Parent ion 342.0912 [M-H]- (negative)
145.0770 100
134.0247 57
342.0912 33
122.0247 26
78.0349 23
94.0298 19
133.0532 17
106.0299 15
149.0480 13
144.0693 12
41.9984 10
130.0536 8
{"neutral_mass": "343.0991", "candidate_formulas": "C17H17N3O3S (-1.7 ppm), C11H19ClF5NO3 (+3.2 ppm), C25H13NO (-3.6 ppm), C10H17N9OS2 (-3.7 ppm), C11H22ClN3O5S (+4.7 ppm); 40 CHNOPSFCl formulas within 5 ppm", "formula": "C17H17N3O3S", "diagnostic_ions": "41.9984 = cyanate", "smiles": "CC(=O)Nc1ccc(S(=O)(=O)n2cnc3cc(C)c(C)cc32)cc1", "instrument": "Orbitrap ID-X, MSn scans merged into one pseudo-MS2", "collision_energy": "merged NCE 20/40/45/60"}
